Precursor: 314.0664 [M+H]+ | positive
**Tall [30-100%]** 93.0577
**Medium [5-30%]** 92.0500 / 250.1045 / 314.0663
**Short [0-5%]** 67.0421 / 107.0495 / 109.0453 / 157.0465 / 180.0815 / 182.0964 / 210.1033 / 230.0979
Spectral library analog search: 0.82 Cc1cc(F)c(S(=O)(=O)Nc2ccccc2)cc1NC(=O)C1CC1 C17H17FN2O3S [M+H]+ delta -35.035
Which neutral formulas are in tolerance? C14H13F2NO3S (+2.2 ppm), C9H9ClFN9O (-3.6 ppm), C8H16Cl2F3N3O2 (+6.3 ppm), C11H15Cl2F2N3O (+9.9 ppm); 64 CHNOPSFCl formulas within 10 ppm
What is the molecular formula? C14H13F2NO3S
Loss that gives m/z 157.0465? C6H7NO2S
Groups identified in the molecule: sulfone, benzene ring, pyridine
Output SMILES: O=S(=O)(Cc1ccncc1)Cc1cccc(OC(F)F)c1
MS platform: Bruker timsTOF Pro 2
Which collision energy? 20/40/60 eV combined
Collision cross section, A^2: 165.7
